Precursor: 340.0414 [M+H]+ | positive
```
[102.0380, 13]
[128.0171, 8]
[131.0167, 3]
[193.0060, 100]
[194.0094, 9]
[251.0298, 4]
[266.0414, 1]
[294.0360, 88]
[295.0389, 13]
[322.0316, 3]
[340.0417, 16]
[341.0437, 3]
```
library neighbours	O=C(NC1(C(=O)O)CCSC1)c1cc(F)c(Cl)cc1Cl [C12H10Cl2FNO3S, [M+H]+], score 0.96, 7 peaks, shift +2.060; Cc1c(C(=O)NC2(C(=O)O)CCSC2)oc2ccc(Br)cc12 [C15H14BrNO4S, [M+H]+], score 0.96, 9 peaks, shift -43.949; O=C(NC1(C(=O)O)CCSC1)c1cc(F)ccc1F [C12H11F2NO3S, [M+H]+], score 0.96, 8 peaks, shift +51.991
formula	C15H14ClNO4S
fragments	294.0360 C14H13ClNO2S+, 193.0060 C10H6ClO2+, 131.0167 C5H7O2S+, 128.0171 C5H6NOS+, 102.0380 C4H8NS+
groups	carboxylic acid; amide; thioether; benzene ring; furan; aryl chloride
smiles	Cc1c(C(=O)NC2(C(=O)O)CCSC2)oc2ccc(Cl)cc12
name	3-(5-chloro-3-methyl-1-benzofuran-2-amido)thiolane-3-carboxylic acid
instrument	Bruker timsTOF Pro 2
collision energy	20 eV
ccs	176.7
